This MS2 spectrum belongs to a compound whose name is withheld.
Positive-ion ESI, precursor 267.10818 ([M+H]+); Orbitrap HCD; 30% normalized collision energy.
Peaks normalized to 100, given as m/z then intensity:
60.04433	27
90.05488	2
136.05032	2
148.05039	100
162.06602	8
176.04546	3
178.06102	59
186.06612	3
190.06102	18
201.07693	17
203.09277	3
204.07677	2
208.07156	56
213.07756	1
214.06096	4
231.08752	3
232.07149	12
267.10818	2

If [M+H]+ is correct, the neutral compound is 267.10818 - 1.0073 = 266.1009 Da.
Mass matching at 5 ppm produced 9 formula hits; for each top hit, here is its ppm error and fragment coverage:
C9H16F2N4OS -1.4 ppm, 30%
C11H14N4O4 -2.3 ppm, 87%
C12H15FN4S +2.8 ppm, 18%
C11H14N4O4 explains m/z 178.06102 as C8H8N3O2+, a fragment for which C9H16F2N4OS has no subformula.
Looks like C11H14N4O4 is the answer: fragments fit, -2.3 ppm, RDBE 7.
Taking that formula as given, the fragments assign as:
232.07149 C11H10N3O3+, loss of H5NO
208.07156 C9H10N3O3+, loss of C2H5NO
201.07693 C10H9N4O+, loss of CH6O3
190.06102 C9H8N3O2+, loss of C2H7NO2
178.06102 C8H8N3O2+, loss of C3H7NO2
148.05039 C7H6N3O+, loss of C4H9NO3
60.04433 C2H6NO+, loss of C9H9N3O3
Give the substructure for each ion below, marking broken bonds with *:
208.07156 *C(O)C(O)C(*)c1c[nH]c2c(=O)nc[nH]c12
178.06102 *C(O)C(*)c1c[nH]c2c(=O)nc[nH]c12
148.05039 *C(*)c1c[nH]c2c(=O)nc[nH]c12
60.04433 *NC(*)CO
Q: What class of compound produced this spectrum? Organoheterocyclic compounds / Pyrrolopyrimidines
Record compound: Forodesine [C11H14N4O4] O=c1nc[nH]c2c(C3NC(CO)C(O)C3O)c[nH]c12
